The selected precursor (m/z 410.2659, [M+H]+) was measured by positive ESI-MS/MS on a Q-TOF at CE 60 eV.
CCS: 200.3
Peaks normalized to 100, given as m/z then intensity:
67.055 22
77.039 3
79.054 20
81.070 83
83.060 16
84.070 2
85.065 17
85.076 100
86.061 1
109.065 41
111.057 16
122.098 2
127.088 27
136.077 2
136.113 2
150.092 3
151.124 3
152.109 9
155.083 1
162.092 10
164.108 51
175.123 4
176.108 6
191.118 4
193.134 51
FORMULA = C21H35N3O5
SMILES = CN(C)C(=O)C1CN(C(=O)CC2(O)CCCC2)CCN1C(=O)CC1(O)CCCC1
